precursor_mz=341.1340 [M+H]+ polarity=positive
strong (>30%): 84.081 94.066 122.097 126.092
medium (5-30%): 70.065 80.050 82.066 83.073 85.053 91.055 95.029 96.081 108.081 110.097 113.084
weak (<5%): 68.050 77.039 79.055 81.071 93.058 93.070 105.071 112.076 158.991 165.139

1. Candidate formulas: C16H21FN2O3S (+3.0 ppm), C14H23F2O5P (+4.7 ppm), C24H20S (-5.4 ppm), C11H19F3N6OS (-7.6 ppm), C16H18F2N2O4 (+9.6 ppm); 68 CHNOPSFCl formulas within 10 ppm
2. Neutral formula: C16H21FN2O3S
3. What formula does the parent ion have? C16H22FN2O3S+
4. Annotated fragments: 126.092 C7H12NO+, 122.097 C8H12N+, 113.084 C6H11NO+, 110.097 C7H12N+, 108.081 C7H10N+, 96.081 C6H10N+, 84.081 C5H10N+, 82.066 C5H8N+
5. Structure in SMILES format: CC(=O)N(CC1CCCN1S(=O)(=O)c1ccccc1F)C1CC1
6. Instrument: Bruker timsTOF Pro 2
7. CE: 60 eV
8. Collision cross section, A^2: 169.8
